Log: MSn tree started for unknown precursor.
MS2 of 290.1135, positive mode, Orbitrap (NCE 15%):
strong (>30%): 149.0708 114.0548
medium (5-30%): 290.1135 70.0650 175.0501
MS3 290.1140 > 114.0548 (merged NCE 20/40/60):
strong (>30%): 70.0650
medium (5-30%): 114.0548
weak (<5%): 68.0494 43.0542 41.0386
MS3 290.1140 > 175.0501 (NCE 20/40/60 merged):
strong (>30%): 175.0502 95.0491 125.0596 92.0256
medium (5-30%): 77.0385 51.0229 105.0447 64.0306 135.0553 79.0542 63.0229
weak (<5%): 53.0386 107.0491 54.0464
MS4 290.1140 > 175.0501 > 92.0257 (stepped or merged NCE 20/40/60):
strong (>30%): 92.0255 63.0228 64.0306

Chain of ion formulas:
C14H16N3O4+ -(C9H8N2O2)-> C5H8NO2+
C14H16N3O4+ -(C5H9NO2)-> C9H7N2O2+ -(C3H3N2O)-> C6H4O+
Identify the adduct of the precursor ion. [M+H]+. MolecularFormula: C14H15N3O4. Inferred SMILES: COc1cccc(-c2noc(N3CCCC3C(=O)O)n2)c1.
